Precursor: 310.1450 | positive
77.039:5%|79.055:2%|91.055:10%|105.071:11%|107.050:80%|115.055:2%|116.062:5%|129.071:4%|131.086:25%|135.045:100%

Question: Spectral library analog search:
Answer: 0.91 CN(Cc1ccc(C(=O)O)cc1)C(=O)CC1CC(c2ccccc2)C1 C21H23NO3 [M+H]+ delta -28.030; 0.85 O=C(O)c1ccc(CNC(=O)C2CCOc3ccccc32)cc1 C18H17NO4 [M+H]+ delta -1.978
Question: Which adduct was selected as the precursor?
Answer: [M+H]+
Question: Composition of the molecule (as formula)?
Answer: C19H19NO3
Question: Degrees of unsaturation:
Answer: 11
Question: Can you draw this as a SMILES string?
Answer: Cc1cccc(C2(C(=O)NCc3ccc(C(=O)O)cc3)CC2)c1
Question: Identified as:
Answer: 4-({[1-(3-methylphenyl)cyclopropyl]formamido}methyl)benzoic acid
Question: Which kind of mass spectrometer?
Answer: Bruker timsTOF Pro 2
Question: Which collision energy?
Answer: 40 eV
